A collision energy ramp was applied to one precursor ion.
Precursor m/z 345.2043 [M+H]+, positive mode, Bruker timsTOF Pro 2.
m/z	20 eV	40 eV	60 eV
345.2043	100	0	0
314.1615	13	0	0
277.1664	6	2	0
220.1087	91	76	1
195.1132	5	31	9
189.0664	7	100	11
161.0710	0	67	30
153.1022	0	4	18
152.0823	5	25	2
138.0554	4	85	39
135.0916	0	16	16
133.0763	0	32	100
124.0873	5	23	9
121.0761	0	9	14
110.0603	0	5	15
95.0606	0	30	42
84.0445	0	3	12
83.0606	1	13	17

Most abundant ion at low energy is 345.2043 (C17H25N6O2+); at high energy it is 133.0763 (C8H9N2+).
Formula	C17H24N6O2
Smiles	C(Cn1cccn1)N(C)C(=O)C1CCC(=O)N(C)C1c1nccn1C
